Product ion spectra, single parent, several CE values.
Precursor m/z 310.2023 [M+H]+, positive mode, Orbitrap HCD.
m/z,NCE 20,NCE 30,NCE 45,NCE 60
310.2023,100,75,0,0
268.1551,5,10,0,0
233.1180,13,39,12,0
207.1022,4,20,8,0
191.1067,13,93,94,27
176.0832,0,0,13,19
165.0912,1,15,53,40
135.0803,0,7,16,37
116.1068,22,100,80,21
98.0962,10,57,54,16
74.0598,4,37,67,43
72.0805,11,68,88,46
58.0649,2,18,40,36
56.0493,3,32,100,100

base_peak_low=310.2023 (C17H28NO4+); base_peak_high=56.0493 (C3H6N+)
Question: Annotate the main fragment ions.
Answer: 268.1551 C14H22NO4+, 233.1180 C14H17O3+, 207.1022 C12H15O3+, 191.1067 C12H15O2+, 176.0832 C11H12O2+, 165.0912 C10H13O2+, 135.0803 C9H11O+, 116.1068 C6H14NO+
Question: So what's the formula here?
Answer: C17H27NO4
Question: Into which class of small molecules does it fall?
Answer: Phenol esters
Question: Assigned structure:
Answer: CC(=O)Oc1c(C)cc(OCC(O)CNC(C)C)c(C)c1C
Question: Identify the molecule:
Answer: Metipranolol
